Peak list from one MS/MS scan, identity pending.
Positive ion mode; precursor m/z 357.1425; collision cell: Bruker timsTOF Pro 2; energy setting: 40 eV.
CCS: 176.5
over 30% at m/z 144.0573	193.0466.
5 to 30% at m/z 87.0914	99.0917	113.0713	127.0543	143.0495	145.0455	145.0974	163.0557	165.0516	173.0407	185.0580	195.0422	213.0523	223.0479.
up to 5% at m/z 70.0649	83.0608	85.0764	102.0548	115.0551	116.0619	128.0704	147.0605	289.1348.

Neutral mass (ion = [M+H]+): 357.1425 - 1.0073 = 356.1352 Da.
Of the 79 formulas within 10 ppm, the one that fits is C17H19F3N2O3 (+1.3 ppm, RDBE 8).
Major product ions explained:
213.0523 C11H8F3O+, loss of C6H12N2O2
195.0422 C11H6F3+, loss of C6H14N2O3
165.0516 C10H7F2+, loss of C7H13FN2O3
145.0974 C6H13N2O2+, loss of C11H7F3O
144.0573 C10H8O+, loss of C7H12F3N2O2
Interpreted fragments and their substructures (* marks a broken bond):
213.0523 *C(=O)C1CC1c1ccccc1C(F)(F)F
145.0974 *N1CCN(C(=O)CO)CC1
144.0573 *C(=O)C1CC1c1ccccc1*
Confirmed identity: 2-hydroxy-1-(4-{2-[2-(trifluoromethyl)phenyl]cyclopropanecarbonyl}piperazin-1-yl)ethan-1-one, C17H19F3N2O3, O=C(CO)N1CCN(C(=O)C2CC2c2ccccc2C(F)(F)F)CC1
